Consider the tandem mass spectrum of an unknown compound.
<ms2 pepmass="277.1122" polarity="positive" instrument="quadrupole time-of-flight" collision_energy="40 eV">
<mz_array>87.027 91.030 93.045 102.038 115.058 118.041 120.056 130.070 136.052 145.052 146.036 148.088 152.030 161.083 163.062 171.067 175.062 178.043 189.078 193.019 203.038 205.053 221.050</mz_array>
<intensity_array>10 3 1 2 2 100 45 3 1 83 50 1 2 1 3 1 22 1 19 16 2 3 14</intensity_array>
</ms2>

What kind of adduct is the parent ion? [M+H]+
So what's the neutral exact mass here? 276.1045
Identify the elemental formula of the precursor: C13H17N4OS+
Which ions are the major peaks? 146.036 C7H4N3O+; 145.052 C7H5N4+; 118.041 C6H4N3+
State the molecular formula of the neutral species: C13H16N4OS
Proposed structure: CC1SCCN(C(=O)c2nccn3ccnc23)C1C
